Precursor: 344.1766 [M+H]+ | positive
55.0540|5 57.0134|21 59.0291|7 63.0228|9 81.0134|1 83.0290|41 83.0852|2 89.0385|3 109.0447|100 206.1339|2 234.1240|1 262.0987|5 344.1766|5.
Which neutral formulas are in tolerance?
C19H22FN3O2 (-0.8 ppm), C11H26FN5O4S (+1.1 ppm), C20H26NO2P (-2.3 ppm), C22H21N3O (+2.5 ppm), C16H23F2N3O3 (-4.2 ppm); 22 CHNOPSFCl formulas within 5 ppm
Top-ranked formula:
C19H22FN3O2
What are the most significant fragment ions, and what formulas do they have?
262.0987 C13H13FN3O2+, 109.0447 C7H6F+, 89.0385 C7H5+, 55.0540 C4H7+
Structure, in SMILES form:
Cn1nc(C(=O)N(Cc2ccccc2F)C2CCCCC2)ccc1=O
Instrument:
Orbitrap ID-X, MSn scans merged into one pseudo-MS2
Energy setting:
stepped or merged NCE 20/30/40/60
